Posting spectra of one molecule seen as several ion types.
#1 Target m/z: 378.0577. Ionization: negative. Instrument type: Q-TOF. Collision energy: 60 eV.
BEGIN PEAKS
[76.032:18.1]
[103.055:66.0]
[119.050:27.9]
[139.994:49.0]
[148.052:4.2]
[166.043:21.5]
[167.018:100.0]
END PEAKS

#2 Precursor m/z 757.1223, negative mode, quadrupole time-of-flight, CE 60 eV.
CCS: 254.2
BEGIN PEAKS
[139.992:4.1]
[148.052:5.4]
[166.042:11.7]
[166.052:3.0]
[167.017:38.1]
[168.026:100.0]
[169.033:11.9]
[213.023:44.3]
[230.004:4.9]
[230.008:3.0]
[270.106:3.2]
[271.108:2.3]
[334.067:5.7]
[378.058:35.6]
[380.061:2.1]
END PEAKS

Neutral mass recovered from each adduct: 379.0650 from 378.0577 as [M-H]-; 379.0648 from 757.1223 as [2M-H]-.
1. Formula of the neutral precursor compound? C18H18ClNO4S
2. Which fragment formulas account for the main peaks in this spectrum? from the [2M-H]- precursor, 378.058 C18H17ClNO4S-, 334.067 C17H17ClNO2S-, 169.033 C8H9O2S-, 167.017 C8H7O2S-, 166.042 C9H9ClN-
3. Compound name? 3-{4-[(6-chloro-1,2,3,4-tetrahydroquinolin-1-yl)sulfonyl]phenyl}propanoic acid
4. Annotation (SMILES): O=C(O)CCc1ccc(S(=O)(=O)N2CCCc3cc(Cl)ccc32)cc1
